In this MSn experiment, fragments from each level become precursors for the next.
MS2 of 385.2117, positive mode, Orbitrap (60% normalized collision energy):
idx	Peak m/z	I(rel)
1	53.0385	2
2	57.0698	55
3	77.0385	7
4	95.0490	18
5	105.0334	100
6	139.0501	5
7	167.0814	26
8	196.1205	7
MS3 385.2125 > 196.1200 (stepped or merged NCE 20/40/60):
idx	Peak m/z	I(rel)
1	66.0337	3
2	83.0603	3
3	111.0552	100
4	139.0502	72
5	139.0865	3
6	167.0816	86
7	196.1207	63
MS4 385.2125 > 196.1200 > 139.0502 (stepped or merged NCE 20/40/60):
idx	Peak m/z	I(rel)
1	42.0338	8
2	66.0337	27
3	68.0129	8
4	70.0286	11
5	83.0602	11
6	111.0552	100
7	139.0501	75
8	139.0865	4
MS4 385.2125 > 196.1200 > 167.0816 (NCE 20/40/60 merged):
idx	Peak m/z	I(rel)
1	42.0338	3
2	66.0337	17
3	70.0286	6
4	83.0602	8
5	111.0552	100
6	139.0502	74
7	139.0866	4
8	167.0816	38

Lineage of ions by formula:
C22H29N2O4+ -(C12H13O2)-> C10H16N2O2+ -(C2H5)-> C8H11N2O2+
Adduct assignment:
[M+H]+
What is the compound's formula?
C22H28N2O4
Resolved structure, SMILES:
CCOc1cc(NC(=O)C(C)(C)C)c(OCC)cc1NC(=O)c1ccccc1
